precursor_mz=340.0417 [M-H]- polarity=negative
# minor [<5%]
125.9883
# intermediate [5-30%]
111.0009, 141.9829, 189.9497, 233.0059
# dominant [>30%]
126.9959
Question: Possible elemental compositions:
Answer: C15H16ClNO4S (+0.4 ppm), C11H17FNO6PS (-2.5 ppm), C10H16NO10P (-6.5 ppm), C9H14F2N5O3PS (-9.8 ppm); 103 CHNOPSFCl formulas within 10 ppm
Question: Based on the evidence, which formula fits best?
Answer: C15H16ClNO4S
Question: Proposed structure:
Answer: CCCOc1cc(S(=O)(=O)Nc2ccccc2O)ccc1Cl
Question: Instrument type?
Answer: Bruker timsTOF Pro 2
Question: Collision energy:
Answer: 40 eV
Question: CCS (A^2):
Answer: 177.4
